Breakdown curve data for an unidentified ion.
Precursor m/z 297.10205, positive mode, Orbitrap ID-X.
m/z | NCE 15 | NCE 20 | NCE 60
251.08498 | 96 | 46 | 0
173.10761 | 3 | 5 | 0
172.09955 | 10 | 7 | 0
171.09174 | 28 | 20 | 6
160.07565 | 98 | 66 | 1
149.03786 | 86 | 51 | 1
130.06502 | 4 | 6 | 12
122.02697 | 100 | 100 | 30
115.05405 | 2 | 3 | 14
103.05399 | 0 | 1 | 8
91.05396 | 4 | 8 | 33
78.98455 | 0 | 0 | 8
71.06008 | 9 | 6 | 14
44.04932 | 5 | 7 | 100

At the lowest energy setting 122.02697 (C3H8NO2S+) is the base peak; at the highest, 44.04932 (C2H6N+) is.
{"adduct": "[M+H]+", "fragments": "171.09174 C11H11N2+, 122.02697 C3H8NO2S+, 91.05396 C7H7+, 44.04932 C2H6N+", "formula": "C12H16N4O3S", "smiles": "CS(=O)(=O)NCCn1cc(C(O)c2ccccc2)nn1"}
